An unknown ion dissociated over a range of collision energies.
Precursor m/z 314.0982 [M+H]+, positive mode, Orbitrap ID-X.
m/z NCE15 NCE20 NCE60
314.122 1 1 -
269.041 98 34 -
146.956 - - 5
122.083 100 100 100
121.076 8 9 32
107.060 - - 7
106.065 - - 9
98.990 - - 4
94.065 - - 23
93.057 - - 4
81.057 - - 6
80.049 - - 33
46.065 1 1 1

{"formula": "C13H19N3O2S2", "smiles": "CN(C)C(CNS(=O)(=O)c1cccs1)c1cccn1C"}
